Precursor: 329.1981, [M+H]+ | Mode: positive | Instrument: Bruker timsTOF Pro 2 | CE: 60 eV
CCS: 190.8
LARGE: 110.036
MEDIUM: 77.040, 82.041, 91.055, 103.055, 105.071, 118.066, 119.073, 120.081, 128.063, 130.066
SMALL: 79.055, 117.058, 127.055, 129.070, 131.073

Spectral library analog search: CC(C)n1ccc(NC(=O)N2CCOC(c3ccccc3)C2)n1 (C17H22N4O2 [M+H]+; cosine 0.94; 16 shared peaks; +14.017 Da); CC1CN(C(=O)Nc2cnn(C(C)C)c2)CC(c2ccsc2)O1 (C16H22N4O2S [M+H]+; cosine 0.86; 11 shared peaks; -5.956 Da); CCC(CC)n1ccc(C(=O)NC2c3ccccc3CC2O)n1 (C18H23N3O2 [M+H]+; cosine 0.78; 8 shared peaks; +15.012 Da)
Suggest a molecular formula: C18H24N4O2
Determine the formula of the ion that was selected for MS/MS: C18H25N4O2+
What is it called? N-[1-(2-methylpropyl)-1H-pyrazol-4-yl]-2-phenylmorpholine-4-carboxamide
Elucidated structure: CC(C)Cn1cc(NC(=O)N2CCOC(c3ccccc3)C2)cn1
